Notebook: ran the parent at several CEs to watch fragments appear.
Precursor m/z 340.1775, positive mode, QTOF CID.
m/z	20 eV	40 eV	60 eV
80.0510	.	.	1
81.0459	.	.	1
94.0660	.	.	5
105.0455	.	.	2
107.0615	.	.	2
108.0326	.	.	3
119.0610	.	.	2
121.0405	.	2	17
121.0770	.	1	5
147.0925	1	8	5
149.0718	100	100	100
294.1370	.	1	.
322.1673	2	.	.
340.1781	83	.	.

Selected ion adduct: [M+H]+. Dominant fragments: 149.0718 C8H9N2O+, 121.0405 C6H5N2O+. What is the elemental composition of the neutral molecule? C18H21N5O2. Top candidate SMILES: c1cncc(N2CCCC(NC(=O)c3cnn4c3CCCC4)C2=O)c1.
